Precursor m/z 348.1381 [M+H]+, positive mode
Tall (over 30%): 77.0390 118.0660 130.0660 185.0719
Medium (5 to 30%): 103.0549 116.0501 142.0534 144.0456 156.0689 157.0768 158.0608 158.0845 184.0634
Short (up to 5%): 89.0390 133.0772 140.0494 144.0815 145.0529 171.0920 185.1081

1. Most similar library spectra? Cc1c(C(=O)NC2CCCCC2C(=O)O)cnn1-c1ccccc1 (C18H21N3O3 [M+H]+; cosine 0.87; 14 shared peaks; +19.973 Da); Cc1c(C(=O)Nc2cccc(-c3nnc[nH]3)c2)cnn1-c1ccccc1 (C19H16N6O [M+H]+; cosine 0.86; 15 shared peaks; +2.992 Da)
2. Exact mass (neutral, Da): 347.1304
3. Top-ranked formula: C17H21N3O3S
4. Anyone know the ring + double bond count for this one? 9
5. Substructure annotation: amide; sulfone; benzene ring; pyrazole
6. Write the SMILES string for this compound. Cc1c(C(=O)N2CCS(=O)(=O)C(C)(C)C2)cnn1-c1ccccc1
7. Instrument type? Bruker timsTOF Pro 2
8. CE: 60 eV
9. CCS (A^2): 185.8
